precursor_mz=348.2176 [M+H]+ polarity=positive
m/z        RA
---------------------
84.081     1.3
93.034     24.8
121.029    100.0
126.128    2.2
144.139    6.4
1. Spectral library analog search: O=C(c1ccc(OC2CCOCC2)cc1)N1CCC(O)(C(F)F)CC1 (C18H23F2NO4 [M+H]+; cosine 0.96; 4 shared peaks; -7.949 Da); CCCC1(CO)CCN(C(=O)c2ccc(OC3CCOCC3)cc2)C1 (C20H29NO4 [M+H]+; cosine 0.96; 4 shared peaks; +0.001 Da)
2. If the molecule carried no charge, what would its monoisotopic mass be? 347.2097
3. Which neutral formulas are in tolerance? C13H26F5N5 (-1.5 ppm), C20H29NO4 (+1.9 ppm), C13H26FN7O3 (+6.4 ppm), C17H33NO4S (-7.8 ppm), C16H25N7O2 (+9.6 ppm); 22 CHNOPSFCl formulas within 10 ppm
4. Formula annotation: C20H29NO4
5. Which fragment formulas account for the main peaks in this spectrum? 144.139 C8H18NO+; 121.029 C7H5O2+; 93.034 C6H5O+
6. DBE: 7
7. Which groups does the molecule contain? amide, alcohol, benzene ring, pyrrolidine
8. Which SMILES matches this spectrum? CC(C)C1(CO)CCN(C(=O)c2ccc(OC3CCOCC3)cc2)C1
9. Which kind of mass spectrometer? Bruker timsTOF Pro 2
10. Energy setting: 60 eV
11. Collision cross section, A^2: 193.7
